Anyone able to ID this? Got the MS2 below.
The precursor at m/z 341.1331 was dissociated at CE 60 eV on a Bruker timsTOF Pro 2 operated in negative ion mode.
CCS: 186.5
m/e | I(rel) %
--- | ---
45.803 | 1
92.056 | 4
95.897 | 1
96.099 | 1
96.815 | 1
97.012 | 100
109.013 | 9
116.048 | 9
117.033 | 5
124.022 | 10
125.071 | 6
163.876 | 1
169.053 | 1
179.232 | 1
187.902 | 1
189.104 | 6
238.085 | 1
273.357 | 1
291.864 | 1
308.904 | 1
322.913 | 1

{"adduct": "[M-H]-", "formula": "C19H22N2O2S", "smiles": "Cc1ccc(CNC(=O)C2CCCN2C(=O)Cc2ccccc2)s1"}
